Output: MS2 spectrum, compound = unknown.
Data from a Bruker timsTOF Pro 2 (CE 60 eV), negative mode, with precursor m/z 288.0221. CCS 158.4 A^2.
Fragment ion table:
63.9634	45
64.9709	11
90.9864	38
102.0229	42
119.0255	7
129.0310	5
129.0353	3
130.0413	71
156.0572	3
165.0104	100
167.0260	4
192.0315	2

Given [M-H]-, one obtains M = 288.0221 + 1.0073 = 289.0294 Da.
Taking C10H12ClN3O3S from the 49 candidates at 10 ppm (+2.0 ppm error, RDBE 6).
Product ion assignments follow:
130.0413 C7H4N3-, loss of C3H7ClO3S
90.9864 C2H3O2S-, loss of C8H8ClN3O
64.9709 HO2S-, loss of C10H10ClN3O
63.9634 O2S-, loss of C10H11ClN3O
Here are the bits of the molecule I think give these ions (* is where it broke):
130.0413 *Nc1ccc(*)c2cn[nH]c12
90.9864 *CCS(*)(=O)=O
We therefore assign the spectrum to COCCS(=O)(=O)Nc1ccc(Cl)c2cn[nH]c12, a compound of formula C10H12ClN3O3S.
